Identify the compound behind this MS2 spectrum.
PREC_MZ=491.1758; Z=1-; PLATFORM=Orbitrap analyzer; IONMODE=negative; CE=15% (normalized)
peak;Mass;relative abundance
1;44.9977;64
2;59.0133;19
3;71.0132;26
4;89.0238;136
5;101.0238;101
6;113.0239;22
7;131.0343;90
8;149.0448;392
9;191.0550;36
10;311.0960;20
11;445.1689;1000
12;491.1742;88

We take [M+HCOO]-, so the intact neutral weighs 491.1758 - 44.9982 = 446.1776 Da.
At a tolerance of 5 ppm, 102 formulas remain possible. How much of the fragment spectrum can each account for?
C19H25F3N4O5 -0.2 ppm, 100%
C14H31N4O10P -0.4 ppm, 100%
C15H31ClN4O9 -0.8 ppm, 100%
C20H30O11 -2.7 ppm, 100%
Equal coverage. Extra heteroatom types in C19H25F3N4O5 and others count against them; C20H30O11 stands (-2.7 ppm, RDBE 6).
MS2 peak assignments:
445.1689 C20H29O11-, loss of formic acid from the adduct (CH2O2)
191.0550 C7H11O6-, loss of C14H20O7
149.0448 C5H9O5-, loss of C16H22O8
131.0343 C5H7O4-, loss of C16H24O9
101.0238 C4H5O3-, loss of C17H26O10
89.0238 C3H5O3-, loss of C18H26O10
44.9977 CHO2-, loss of C20H30O11
These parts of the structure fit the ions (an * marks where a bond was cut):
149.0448 *OC1OCC(O)C(O)C1O
131.0343 *C1OCC(O)C(O)C1O
101.0238 *CC(O)C(O)C(*)O
What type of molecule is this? Organooxygen compounds / Carbohydrates and carbohydrate conjugates
Structure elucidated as COc1ccc(CCOC2OC(COC3OCC(O)C(O)C3O)C(O)C(O)C2O)cc1; its formula is C20H30O11.
